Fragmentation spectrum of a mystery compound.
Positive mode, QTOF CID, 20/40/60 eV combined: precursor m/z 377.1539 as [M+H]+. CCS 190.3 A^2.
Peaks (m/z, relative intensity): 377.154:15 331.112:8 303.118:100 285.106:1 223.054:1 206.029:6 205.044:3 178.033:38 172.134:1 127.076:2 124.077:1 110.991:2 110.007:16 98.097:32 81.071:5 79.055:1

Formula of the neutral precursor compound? C19H24N2O4S
Which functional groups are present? ester; amide; thiophene
Assigned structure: CCOC(=O)C1(NC(=O)Cc2nc(-c3cccs3)oc2C)CCCCC1
